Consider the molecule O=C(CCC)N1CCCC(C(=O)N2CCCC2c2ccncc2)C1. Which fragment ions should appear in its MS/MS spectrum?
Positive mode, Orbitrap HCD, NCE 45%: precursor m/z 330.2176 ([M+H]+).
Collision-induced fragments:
s (30-100%): 84.0803 / 112.0753 / 149.1069 | m (5-30%): 260.1756 / 148.0992 / 154.1224 / 70.0647 / 132.0804
